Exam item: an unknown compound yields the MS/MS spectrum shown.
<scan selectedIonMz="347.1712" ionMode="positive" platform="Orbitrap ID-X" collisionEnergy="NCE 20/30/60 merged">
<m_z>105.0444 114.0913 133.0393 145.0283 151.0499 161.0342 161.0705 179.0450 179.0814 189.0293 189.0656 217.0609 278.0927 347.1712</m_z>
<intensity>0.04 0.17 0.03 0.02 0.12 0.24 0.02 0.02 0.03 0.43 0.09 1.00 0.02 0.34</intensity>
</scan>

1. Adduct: [M+H]+
2. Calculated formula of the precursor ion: C17H23N4O4+
3. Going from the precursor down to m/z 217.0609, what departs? C6H14N2O
4. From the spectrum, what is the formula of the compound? C17H22N4O4
5. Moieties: amide; tertiary amine; benzene ring; morpholine
6. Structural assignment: CCn1c(=O)c(=O)[nH]c2cc(C(=O)NCC3CN(C)CCO3)ccc21
